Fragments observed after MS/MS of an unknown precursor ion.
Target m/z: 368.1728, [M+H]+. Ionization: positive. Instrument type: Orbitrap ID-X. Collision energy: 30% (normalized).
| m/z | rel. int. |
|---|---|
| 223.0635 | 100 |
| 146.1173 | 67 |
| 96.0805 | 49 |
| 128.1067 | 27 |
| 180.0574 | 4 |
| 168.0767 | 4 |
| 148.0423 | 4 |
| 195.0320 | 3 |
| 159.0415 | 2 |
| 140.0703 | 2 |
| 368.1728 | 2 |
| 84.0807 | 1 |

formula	C18H26ClN3O3
groups	alcohol; methoxy; aniline nitrogen; urea; benzene ring; piperidine; pyrrolidine
smiles	COCC1(O)CCN(C(=O)NC2CCN(c3cccc(Cl)c3)C2)CC1
